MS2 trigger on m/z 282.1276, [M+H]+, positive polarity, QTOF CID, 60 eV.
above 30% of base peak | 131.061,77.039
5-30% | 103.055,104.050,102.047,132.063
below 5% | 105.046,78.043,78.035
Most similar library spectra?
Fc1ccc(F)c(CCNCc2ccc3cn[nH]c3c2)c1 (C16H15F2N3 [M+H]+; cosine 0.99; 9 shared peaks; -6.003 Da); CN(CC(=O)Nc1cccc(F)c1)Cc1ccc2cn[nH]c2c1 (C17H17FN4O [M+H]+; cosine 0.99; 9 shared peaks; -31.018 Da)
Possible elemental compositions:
C13H19N3O2S (+1.9 ppm), C10H20FN3O3S (-2.2 ppm), C10H18ClF2N5 (-5.5 ppm), C10H17F2N3O4 (+5.7 ppm); 20 CHNOPSFCl formulas within 10 ppm
What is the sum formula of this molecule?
C13H19N3O2S
The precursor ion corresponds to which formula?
C13H20N3O2S+
Q: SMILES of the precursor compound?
CCN(CCS(C)(=O)=O)Cc1ccc2cn[nH]c2c1
